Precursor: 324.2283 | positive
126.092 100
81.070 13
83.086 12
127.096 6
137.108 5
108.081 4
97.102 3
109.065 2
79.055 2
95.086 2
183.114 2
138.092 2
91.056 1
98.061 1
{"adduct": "[M+H]+", "formula": "C17H29N3O3", "fragments": "137.108 C8H13N2+; 126.092 C7H12NO+; 108.081 C7H10N+; 83.086 C6H11+; 81.070 C6H9+", "groups": "amide", "smiles": "NC(=O)CNC(=O)C1CCC(NC(=O)CC2CCCCC2)CC1", "instrument": "Bruker timsTOF Pro 2", "collision_energy": "60 eV", "ccs": "186.0"}
